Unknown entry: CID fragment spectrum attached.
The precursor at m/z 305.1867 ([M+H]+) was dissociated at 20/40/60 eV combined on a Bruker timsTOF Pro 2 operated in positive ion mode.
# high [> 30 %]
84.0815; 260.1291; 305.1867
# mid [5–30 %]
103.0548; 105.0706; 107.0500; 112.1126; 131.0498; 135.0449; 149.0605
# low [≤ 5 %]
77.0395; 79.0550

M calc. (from [M+H]+): 305.1867 - 1.0073 = 304.1794 Da
Accurate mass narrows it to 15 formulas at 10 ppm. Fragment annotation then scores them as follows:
C10H24N8OS +0.1 ppm, 44%
C17H24N2O3 +2.4 ppm, 98%
C15H26F2N2S +3.1 ppm, 77%
C12H25ClN6O +5.2 ppm, 81%
C11H25N6O2P +5.8 ppm, 83%
Scoring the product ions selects C17H24N2O3 (mass error +2.4 ppm, RDBE 7).
Major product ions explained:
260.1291 C15H18NO3+, loss of dimethylamine or ethylamine (C2H7N)
149.0605 C9H9O2+, loss of C8H16N2O
135.0449 C8H7O2+, loss of C9H18N2O
131.0498 C9H7O+, loss of C8H18N2O2
112.1126 C7H14N+, loss of C10H11NO3
107.0500 C7H7O+, loss of C10H18N2O2
105.0706 C8H9+, loss of C9H16N2O3
103.0548 C8H7+, loss of C9H18N2O3
84.0815 C5H10N+, loss of C12H15NO3
Fragments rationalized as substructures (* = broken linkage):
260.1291 *CC1(NC(=O)CCc2ccc(C(=O)O)cc2)CCC1
149.0605 *CCc1ccc(C(=O)O)cc1
135.0449 *Cc1ccc(C(=O)O)cc1
112.1126 *C1(CN(C)C)CCC1
The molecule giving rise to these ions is CN(C)CC1(NC(=O)CCc2ccc(C(=O)O)cc2)CCC1 (C17H24N2O3).
